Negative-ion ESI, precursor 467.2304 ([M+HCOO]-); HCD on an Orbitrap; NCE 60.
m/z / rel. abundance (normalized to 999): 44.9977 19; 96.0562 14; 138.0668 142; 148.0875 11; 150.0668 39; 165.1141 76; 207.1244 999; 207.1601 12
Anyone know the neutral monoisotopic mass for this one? 422.2318
The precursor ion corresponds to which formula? C25H31N4O5-
Which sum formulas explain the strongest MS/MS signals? 165.1141 C8H13N4-; 150.0668 C7H8N3O-; 138.0668 C6H8N3O-
Composition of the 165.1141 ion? C8H13N4-
Assign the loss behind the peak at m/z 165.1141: C17H18O5
Top-ranked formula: C24H30N4O3
What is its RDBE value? 12
List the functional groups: amide; benzene ring; piperidine; furan; pyrazole
Report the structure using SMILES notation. CC(=O)Nc1cn[nH]c1C1CCCN(C(=O)Cc2coc3cc(C)c(C(C)C)cc23)C1
